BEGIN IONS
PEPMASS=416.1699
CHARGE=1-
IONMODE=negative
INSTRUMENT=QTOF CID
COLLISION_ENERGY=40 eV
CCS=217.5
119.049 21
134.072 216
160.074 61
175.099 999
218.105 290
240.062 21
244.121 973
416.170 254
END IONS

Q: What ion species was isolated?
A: [M-H]-
Q: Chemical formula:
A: C21H22F3N5O
Q: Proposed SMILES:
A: Cc1nn(C)c(C)c1-c1cc(C(=O)NC2CC(c3cccc(C(F)(F)F)c3)C2)[nH]n1
Q: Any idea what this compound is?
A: 1',3',5'-trimethyl-N-[(1r,3r)-3-[3-(trifluoromethyl)phenyl]cyclobutyl]-1H,1'H-[3,4'-bipyrazole]-5-carboxamide
